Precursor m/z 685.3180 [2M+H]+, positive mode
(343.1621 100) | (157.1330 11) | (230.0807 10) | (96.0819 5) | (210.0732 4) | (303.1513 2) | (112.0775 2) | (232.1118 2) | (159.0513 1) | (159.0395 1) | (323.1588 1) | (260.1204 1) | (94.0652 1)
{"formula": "C17H21F3N2O2", "smiles": "CN1CCC2OCCN(C(=O)Cc3ccccc3C(F)(F)F)C2C1", "name": "1-{6-methyl-octahydro-2H-pyrido[4,3-b][1,4]oxazin-4-yl}-2-[2-(trifluoromethyl)phenyl]ethan-1-one", "instrument": "Bruker timsTOF Pro 2", "collision_energy": "60 eV", "ccs": "239.8"}
